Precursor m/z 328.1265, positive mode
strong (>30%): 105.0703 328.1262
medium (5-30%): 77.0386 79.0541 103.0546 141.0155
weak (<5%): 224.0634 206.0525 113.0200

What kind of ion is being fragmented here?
[M+H]+
State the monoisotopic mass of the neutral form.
327.1183
Possible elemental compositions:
C18H15F2N3O (+2.8 ppm), C8H13F4N9O (+4.0 ppm), C12H17F4N3O3 (-4.2 ppm), C12H25NO5S2 (+5.5 ppm), C13H21F3NO3P (-5.8 ppm); 50 CHNOPSFCl formulas within 10 ppm
Composition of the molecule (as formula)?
C18H15F2N3O
Key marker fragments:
77.0386 = phenyl
Putative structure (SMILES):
O=C(Nc1ccnn1CCc1ccccc1)c1ccc(F)cc1F
MS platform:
Bruker timsTOF Pro 2
CE:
stepped 20/40/60 eV
Collision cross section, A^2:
172.3
